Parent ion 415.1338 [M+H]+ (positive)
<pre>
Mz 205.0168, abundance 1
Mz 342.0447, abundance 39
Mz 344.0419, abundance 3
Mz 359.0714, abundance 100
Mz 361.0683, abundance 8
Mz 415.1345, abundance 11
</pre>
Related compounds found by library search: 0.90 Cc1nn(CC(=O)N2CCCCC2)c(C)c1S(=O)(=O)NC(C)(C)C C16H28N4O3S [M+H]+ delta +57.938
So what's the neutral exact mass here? 414.1259
Based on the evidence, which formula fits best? C21H20ClFN4O2
Can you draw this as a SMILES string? CC(C)(C)n1cc(C(=O)Nc2ccc(F)c(C(N)=O)c2)c(-c2ccccc2Cl)n1
Instrument: Bruker timsTOF Pro 2
Energy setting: 20 eV
CCS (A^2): 209.7
